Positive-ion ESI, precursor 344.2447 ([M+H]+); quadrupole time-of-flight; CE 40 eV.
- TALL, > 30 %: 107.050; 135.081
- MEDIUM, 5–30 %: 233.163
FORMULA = C19H29N5O
PRECURSOR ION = C19H30N5O+
SMILES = CCOc1ccc(CN2CCN(Cc3nnc(CC)n3C)CC2)cc1
